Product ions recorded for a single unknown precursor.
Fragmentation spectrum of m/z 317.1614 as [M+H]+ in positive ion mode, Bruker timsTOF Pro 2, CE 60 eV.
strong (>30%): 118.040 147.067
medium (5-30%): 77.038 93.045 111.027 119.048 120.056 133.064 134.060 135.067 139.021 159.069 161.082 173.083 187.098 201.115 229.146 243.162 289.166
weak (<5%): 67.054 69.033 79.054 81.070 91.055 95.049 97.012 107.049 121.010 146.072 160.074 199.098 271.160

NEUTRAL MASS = 316.1535
PRECURSOR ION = C16H21N4O3+
FRAGMENTS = 135.067 C6H7N4+, 118.040 C6H4N3+, 77.038 C6H5+
FORMULA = C16H20N4O3
RDBE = 9
GROUPS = carboxylic acid, piperidine, pyrimidine
SMILES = O=C(O)C1CCC(C2CCN(c3ncnc4[nH]ccc34)CC2)O1
NAME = (2R,5S)-5-(1-{7H-pyrrolo[2,3-d]pyrimidin-4-yl}piperidin-4-yl)oxolane-2-carboxylic acid
